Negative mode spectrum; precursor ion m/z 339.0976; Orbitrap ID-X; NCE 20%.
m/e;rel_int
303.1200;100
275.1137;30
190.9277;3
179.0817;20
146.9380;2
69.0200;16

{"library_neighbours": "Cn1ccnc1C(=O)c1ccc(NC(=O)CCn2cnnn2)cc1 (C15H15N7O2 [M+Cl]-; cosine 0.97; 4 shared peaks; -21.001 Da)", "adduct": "[M+Cl]-", "formula": "C13H16N6O3", "precursor_ion": "C13H16ClN6O3-", "fragments": "303.1200 C13H15N6O3-, 69.0200 CHN4-", "neutral_losses": "ClH (hydrogen chloride) to 303.1200", "smiles": "COc1ccc(NC(C)=O)cc1NC(=O)CCn1cnnn1"}
